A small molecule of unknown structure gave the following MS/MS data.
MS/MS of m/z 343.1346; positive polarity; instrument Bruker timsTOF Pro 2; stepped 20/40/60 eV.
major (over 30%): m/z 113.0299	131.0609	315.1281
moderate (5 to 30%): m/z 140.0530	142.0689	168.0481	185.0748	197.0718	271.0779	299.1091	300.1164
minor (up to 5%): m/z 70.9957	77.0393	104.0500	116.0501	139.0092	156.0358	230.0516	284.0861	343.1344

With [M+H]+ as the ion type, we get M = 343.1346 - 1.0073 = 342.1273.
10 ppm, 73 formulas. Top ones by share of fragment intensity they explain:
C13H19FN6O2S -0.3 ppm, 64%
C14H23N4O2PS -1.8 ppm, 67%
C8H20ClFN10S +2.2 ppm, 77%
C16H18N6OS +3.0 ppm, 97%
C12H23FN2O6S +3.6 ppm, 64%
Best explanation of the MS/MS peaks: C16H18N6OS (+3.0 ppm, RDBE 11).
Identify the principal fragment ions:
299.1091 C14H15N6S+, loss of C2H4O
271.0779 C12H11N6S+, loss of C4H8O
185.0748 C8H13N2OS+, loss of C8H6N4
168.0481 C8H10NOS+, loss of C8H9N5
142.0689 C7H12NS+, loss of C9H7N5O
140.0530 C7H10NS+, loss of C9H9N5O
113.0299 C5H7NS+, loss of C11H12N5O
Possible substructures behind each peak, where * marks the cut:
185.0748 *NC(=O)c1sc(CCC)nc1C
168.0481 *C(=O)c1sc(CCC)nc1C
142.0689 *c1sc(CCC)nc1C
140.0530 *c1sc(CCC)nc1C
Which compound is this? 4-methyl-2-propyl-N-{[4-(1H-1,2,3,4-tetrazol-5-yl)phenyl]methyl}-1,3-thiazole-5-carboxamide, C16H18N6OS, SMILES CCCc1nc(C)c(C(=O)NCc2ccc(-c3nnn[nH]3)cc2)s1.
Exact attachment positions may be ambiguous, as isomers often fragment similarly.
